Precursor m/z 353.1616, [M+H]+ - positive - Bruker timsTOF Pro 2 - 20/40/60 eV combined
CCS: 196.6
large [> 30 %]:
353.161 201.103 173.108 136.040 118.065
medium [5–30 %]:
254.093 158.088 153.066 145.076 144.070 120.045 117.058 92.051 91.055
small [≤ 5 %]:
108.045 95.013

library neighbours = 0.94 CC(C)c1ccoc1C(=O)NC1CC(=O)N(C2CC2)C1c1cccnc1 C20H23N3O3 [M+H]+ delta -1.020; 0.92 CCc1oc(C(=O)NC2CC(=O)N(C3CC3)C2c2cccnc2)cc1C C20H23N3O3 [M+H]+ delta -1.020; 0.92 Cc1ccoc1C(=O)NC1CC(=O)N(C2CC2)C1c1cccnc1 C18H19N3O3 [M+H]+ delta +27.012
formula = C19H20N4O3
precursor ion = C19H21N4O3+
smiles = Cn1cc(C(=O)NC2CC(=O)N(C3CC3)C2c2cccnc2)ccc1=O
